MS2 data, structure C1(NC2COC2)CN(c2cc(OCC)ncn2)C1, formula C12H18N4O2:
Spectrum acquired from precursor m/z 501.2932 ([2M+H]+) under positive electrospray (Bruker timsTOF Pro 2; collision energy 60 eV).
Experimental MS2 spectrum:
# medium [5–30 %]
83.060 94.029 111.056 122.035 123.094 135.094 138.068 149.109 166.099 178.097 181.134 196.109
# strong [> 30 %]
123.056 124.052 150.067
